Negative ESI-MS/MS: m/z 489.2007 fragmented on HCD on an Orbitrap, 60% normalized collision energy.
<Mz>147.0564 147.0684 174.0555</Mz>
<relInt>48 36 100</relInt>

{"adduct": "[M+HCOO]-", "formula": "C23H24N8O2", "smiles": "c1cc2[nH]nc(NC(=O)C3CCn4ccnc4C3)c2cc1NC(=O)C1CCn2ccnc2C1"}
